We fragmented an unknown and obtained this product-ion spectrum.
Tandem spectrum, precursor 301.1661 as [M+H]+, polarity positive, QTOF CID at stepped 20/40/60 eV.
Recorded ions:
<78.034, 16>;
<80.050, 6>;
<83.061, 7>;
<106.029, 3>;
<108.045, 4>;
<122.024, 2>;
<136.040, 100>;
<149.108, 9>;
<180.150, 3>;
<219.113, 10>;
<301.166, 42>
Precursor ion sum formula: C16H21N4O2+. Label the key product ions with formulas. 219.113 C12H15N2O2+, 149.108 C9H13N2+, 136.040 C7H6NO2+, 83.061 C4H7N2+, 78.034 C5H4N+. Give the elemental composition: C16H20N4O2. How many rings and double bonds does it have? 9. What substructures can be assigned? amide; methoxy; pyridine; piperidine; pyrazole. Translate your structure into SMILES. COc1ncccc1C(=O)N1CCCCC1c1ccnn1C.
